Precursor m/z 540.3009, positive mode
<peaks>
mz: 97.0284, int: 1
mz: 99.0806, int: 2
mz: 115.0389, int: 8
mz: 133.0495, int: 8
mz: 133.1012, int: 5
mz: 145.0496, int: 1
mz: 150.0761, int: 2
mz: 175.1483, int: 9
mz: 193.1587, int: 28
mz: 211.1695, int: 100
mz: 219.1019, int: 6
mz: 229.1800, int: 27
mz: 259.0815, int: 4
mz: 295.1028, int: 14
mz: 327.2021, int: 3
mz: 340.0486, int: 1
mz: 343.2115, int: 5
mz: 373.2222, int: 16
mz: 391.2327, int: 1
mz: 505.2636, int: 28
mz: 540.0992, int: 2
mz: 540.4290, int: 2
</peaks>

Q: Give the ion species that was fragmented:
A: [M+NH4]+
Q: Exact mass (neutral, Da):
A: 522.2676
Q: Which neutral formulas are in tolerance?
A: C24H42O12 (-1.1 ppm), C34H35FN2O2 (-2.3 ppm), C21H42F4N4O2S2 (-2.8 ppm), C15H36F2N10O8 (-2.9 ppm), C21H34F4N8O3 (-3.7 ppm); 129 CHNOPSFCl formulas within 5 ppm
Q: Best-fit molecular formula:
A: C24H42O12
Q: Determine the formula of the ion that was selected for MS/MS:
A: C24H46NO12+
Q: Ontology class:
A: Carbohydrates and carbohydrate conjugates
Q: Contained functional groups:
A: alcohol; glycoside
Q: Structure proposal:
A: CC1CCC2(O1)C(C)(C)CC(OC1OC(COC3OCC(O)(CO)C3O)C(O)C(O)C1O)CC2(C)O
Q: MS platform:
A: Orbitrap ID-X
Q: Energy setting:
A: 15% (normalized)
